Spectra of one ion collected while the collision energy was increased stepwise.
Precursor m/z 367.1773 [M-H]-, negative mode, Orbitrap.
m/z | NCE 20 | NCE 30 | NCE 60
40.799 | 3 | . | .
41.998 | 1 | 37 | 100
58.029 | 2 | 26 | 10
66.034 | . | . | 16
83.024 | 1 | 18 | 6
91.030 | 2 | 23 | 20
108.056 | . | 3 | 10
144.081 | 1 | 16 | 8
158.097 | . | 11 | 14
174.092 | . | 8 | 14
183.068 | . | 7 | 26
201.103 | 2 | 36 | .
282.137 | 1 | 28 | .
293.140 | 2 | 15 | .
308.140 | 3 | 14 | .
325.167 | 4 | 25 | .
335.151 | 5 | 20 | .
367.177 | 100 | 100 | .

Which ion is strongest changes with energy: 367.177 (C20H23N4O3-) at the low end, 41.998 (CNO-) at the high end.
Annotated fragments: 335.151 C19H19N4O2-, 325.167 C18H21N4O2-, 308.140 C18H18N3O2-, 293.140 C17H17N4O-, 201.103 C12H13N2O-, 174.092 C11H12NO-, 158.097 C11H12N-, 144.081 C10H10N-. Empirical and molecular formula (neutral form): C20H24N4O3. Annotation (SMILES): CCc1cccc2c(CC(=O)N3CC(OC)CC3c3nnc(C)o3)c[nH]c12.
